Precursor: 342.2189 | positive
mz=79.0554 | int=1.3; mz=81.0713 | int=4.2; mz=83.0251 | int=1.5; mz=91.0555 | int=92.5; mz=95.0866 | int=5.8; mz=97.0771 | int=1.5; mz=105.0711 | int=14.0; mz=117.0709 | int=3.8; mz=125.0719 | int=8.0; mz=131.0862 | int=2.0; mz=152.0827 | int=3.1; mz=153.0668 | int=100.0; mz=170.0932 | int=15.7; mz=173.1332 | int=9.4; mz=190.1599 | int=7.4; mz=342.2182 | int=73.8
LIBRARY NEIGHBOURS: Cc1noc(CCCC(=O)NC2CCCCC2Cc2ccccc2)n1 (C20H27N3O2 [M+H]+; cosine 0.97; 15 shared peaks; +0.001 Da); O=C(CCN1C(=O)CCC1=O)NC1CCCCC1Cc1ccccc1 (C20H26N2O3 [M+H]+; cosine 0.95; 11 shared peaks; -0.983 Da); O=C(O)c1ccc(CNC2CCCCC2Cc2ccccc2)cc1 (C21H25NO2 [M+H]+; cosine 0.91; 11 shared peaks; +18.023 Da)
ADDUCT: [M+H]+
NEUTRAL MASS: 341.2103
CANDIDATE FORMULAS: C14H29F2N3O4 (-2.9 ppm), C12H29ClFN7O (+3.0 ppm), C20H27N3O2 (+3.8 ppm), C15H27F4N3O (+7.6 ppm), C14H32FN3O3S (-9.4 ppm); 27 CHNOPSFCl formulas within 10 ppm
FORMULA: C20H27N3O2
FRAGMENTS: 190.1599 C13H20N+; 173.1332 C13H17+; 170.0932 C7H12N3O2+; 153.0668 C7H9N2O2+; 125.0719 C6H9N2O+; 105.0711 C8H9+; 95.0866 C7H11+; 91.0555 C7H7+
DIAGNOSTIC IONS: 91.0555 = benzyl/tropylium
SMILES: Cc1noc(CCCC(=O)NC(Cc2ccccc2)C2CCCC2)n1
INSTRUMENT: Bruker timsTOF Pro 2
COLLISION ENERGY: 20/40/60 eV combined
CCS: 183.6
